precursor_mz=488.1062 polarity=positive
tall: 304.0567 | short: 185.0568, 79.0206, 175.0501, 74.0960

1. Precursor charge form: [M+H]+
2. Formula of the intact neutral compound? C23H16F3N3O6
3. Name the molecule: Fulacimstat
4. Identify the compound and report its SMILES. C(F)(F)(F)c1cccc2c1CCC2n1c(=O)c(C(=O)O)cn(-c2ccc3c(c2)oc(=O)n3C)c1=O
5. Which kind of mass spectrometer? Orbitrap ID-X
6. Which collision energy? 20% (normalized)
